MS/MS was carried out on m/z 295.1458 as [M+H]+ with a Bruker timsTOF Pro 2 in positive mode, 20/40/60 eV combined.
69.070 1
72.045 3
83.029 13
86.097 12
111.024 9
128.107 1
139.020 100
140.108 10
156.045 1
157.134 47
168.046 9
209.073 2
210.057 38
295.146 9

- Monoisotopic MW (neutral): 294.1380
- Which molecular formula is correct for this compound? C15H19FN2O3
- Fragmentation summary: 210.057 C10H9FNO3+; 168.046 C8H7FNO2+; 157.134 C8H17N2O+; 140.108 C8H14NO+; 139.020 C7H4FO2+; 111.024 C6H4FO+; 86.097 C5H12N+; 83.029 C5H4F+
- Structure, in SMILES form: O=C(CCNC(=O)c1ccc(F)cc1O)NC1CCCC1
